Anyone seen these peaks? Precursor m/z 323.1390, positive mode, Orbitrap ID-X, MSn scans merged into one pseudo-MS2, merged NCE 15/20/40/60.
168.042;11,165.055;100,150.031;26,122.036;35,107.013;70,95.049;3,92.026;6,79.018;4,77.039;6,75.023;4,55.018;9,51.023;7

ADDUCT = [M+H]+
FORMULA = C19H18N2O3
PRECURSOR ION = C19H19N2O3+
FRAGMENTS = 165.055 C9H9O3+, 150.031 C8H6O3+, 122.036 C7H6O2+, 95.049 C6H7O+, 92.026 C6H4O+, 77.039 C6H5+, 75.023 C6H3+, 51.023 C4H3+
DIAGNOSTIC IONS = 77.039 = phenyl
RDBE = 12
SMILES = COc1cccc(OC)c1C(=O)Nc1ccccc1-n1cccc1
